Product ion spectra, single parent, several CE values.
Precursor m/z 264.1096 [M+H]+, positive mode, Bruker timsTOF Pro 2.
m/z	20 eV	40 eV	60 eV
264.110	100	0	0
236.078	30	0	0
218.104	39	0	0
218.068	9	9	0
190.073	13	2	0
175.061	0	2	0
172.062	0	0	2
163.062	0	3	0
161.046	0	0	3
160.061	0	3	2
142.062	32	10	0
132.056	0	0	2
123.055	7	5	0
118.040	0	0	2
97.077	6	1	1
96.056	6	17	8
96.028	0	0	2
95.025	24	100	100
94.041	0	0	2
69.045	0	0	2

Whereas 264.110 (C11H14N5O3+) is the most intense fragment under gentle conditions, 95.025 (C4H3N2O+) prevails under harsh ones.
{"formula": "C11H13N5O3", "name": "2-[4-(1-ethyl-1H-pyrazole-5-amido)-1H-pyrazol-1-yl]acetic acid", "smiles": "OC(=O)Cn1cc(NC(=O)c2ccnn2CC)cn1"}
